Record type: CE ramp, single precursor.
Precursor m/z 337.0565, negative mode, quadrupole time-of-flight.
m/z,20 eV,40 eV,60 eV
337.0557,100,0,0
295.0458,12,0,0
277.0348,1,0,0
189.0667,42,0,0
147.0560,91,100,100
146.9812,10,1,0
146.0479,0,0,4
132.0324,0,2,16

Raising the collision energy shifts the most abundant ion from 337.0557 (C16H12ClF2N2O2-) to 147.0560 (C8H7N2O-).
{"adduct": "[M-H]-", "formula": "C16H13ClF2N2O2", "smiles": "CC(=O)Nc1ccc(C)cc1NC(=O)c1cc(F)c(F)cc1Cl"}
